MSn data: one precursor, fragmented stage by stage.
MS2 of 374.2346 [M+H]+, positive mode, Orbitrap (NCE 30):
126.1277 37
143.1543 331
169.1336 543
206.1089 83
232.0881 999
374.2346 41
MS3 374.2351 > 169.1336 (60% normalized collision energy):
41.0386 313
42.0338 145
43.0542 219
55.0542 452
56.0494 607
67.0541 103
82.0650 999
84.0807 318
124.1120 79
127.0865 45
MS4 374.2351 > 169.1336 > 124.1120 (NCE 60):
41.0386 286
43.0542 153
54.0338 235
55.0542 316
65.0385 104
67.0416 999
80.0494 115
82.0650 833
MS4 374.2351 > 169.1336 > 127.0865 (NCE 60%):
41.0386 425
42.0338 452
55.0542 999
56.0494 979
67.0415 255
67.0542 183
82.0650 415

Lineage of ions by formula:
C20H29FN5O+ -(C11H12FN3)-> C9H17N2O+ -(CH3NO)-> C8H14N+
C20H29FN5O+ -(C11H12FN3)-> C9H17N2O+ -(C3H6)-> C6H11N2O+
Chemical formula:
C20H28FN5O
In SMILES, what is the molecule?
CCCN1CCC(CNC(=O)NCc2ccc(-n3ccnc3C)c(F)c2)C1
